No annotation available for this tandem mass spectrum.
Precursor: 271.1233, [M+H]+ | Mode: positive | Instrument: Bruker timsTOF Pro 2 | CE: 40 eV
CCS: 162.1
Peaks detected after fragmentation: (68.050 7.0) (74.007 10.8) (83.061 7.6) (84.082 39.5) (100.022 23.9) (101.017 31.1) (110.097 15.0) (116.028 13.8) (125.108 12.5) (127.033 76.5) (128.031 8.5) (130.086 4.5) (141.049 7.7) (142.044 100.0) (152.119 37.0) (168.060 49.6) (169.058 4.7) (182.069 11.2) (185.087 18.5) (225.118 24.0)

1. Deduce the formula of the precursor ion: C11H19N4O2S+
2. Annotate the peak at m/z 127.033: C5H7N2S+
3. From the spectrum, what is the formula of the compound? C11H18N4O2S
4. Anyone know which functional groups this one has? carboxylic acid, tertiary amine, aniline nitrogen, piperazine
5. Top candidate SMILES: CCC(C(=O)O)N1CCN(c2nc(C)ns2)CC1
6. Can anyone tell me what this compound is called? 2-[4-(3-methyl-1,2,4-thiadiazol-5-yl)piperazin-1-yl]butanoic acid
